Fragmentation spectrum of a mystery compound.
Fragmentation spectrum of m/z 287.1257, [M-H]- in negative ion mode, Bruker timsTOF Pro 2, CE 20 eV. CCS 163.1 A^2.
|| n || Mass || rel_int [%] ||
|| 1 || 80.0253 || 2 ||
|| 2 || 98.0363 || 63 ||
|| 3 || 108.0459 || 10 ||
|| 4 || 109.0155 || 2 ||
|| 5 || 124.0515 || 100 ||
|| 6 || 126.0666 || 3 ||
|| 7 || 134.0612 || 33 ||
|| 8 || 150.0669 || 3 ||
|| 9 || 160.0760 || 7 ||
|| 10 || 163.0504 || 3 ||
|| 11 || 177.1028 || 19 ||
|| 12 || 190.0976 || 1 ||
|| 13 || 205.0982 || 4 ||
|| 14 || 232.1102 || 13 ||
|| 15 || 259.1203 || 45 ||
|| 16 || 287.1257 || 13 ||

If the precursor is [M-H]-, then M = 287.1257 + 1.0073 = 288.1330 Da.
Of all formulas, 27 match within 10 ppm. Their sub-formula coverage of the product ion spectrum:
C8H17ClN10 +1.2 ppm, 100%
C13H16N6O2 -1.7 ppm, 100%
C10H17FN6O3 -5.7 ppm, 100%
Coverage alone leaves C13H16N6O2 and C8H17ClN10 tied. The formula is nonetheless C13H16N6O2 (-1.7 ppm, RDBE 9).
Key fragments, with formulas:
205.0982 C11H13N2O2-, loss of C2H2N4
177.1028 C10H13N2O-, loss of C3H2N4O
160.0760 C10H10NO-, loss of C3H5N5O
134.0612 C8H8NO-, loss of C5H7N5O
108.0459 C6H6NO-, loss of C7H9N5O
Substructures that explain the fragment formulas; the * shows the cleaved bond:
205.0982 *C(=O)N1CCN(c2ccccc2O)CC1
177.1028 *N1CCN(c2ccccc2O)CC1
160.0760 *CCN(CC*)c1ccccc1O
108.0459 *N(*)c1ccccc1O
The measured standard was 1-[4-(2-hydroxyphenyl)piperazin-1-yl]-2-(1H-1,2,3,4-tetrazol-1-yl)ethan-1-one (C13H16N6O2), SMILES O=C(Cn1cnnn1)N1CCN(c2ccccc2O)CC1.
